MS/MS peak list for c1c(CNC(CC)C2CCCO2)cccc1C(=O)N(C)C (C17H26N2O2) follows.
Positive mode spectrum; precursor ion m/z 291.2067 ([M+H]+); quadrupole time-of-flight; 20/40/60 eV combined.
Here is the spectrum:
65.039 46 C5H5+
71.049 73 C4H7O+
90.046 24 C7H6+
91.054 710 C7H7+
113.096 150 C7H13O+
119.050 999 C8H7O+
128.108 24 C7H14NO+
162.092 441 C10H12NO+
179.118 196 C10H15N2O+
219.150 20 C13H19N2O+
246.149 37 C15H20NO2+
273.196 56 C17H25N2O+
291.207 604 C17H27N2O2+
